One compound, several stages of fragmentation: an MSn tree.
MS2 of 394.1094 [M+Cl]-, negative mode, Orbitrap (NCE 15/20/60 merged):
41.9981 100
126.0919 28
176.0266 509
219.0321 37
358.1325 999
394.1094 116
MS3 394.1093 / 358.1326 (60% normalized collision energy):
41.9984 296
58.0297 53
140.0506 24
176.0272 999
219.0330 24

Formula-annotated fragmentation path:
C19H22Cl2N3O2-, minus ClH gives C19H21ClN3O2-
FORMULA	C19H22ClN3O2
SMILES	CC(=O)NC1CCC(NC(=O)c2cc(-c3ccc(Cl)cc3)c[nH]2)CC1
NAME	4-(4-chlorophenyl)-N-(4-acetamidocyclohexyl)-1H-pyrrole-2-carboxamide
